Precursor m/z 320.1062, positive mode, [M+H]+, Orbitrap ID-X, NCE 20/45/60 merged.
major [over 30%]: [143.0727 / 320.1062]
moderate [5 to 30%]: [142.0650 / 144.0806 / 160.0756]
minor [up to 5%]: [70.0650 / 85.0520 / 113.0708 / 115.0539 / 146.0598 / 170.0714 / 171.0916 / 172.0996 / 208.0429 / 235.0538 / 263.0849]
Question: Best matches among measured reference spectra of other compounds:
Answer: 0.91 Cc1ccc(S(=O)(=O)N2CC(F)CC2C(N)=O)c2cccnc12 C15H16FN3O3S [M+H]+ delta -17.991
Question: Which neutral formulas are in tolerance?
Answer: C13H19F2N3S2 (+0.2 ppm), C15H17N3O3S (-0.4 ppm), C12H21ClF3NOS (+1.5 ppm), C12H15F2N3O5 (+3.0 ppm); 30 CHNOPSFCl formulas within 5 ppm
Question: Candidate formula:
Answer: C15H17N3O3S
Question: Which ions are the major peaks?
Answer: 263.0849 C13H15N2O2S+; 208.0429 C10H10NO2S+; 144.0806 C10H10N+; 143.0727 C10H9N+; 142.0650 C10H8N+; 113.0708 C5H9N2O+
Question: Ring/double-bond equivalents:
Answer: 9
Question: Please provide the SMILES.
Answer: Cc1ccc(S(=O)(=O)N(C)C2CCNC2=O)c2cccnc12
